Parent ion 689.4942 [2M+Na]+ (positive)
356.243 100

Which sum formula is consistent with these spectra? C18H31N5O. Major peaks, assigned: 356.243 C18H31N5NaO+. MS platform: Bruker timsTOF Pro 2. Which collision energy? 20 eV. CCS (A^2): 268.9.
